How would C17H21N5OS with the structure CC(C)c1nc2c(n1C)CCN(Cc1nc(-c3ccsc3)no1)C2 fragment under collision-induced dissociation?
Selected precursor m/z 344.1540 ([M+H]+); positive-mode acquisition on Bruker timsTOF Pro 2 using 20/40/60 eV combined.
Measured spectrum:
121.076 4%
135.092 11%
136.100 15%
137.017 10%
151.124 100%
163.123 6%
192.150 22%
344.155 57%
CCS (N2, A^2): 172.2
